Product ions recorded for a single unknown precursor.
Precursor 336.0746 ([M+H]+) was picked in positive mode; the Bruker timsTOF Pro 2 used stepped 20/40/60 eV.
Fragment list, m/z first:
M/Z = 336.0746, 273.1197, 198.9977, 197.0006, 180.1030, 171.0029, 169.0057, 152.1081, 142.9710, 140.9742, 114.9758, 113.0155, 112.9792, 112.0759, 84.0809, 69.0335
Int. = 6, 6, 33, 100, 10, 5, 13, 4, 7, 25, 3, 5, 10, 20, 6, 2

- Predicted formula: C15H14ClN3O4
- Elucidated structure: O=C(c1cc(Cl)c2c(c1)OCCO2)N1CCCC1c1ncon1
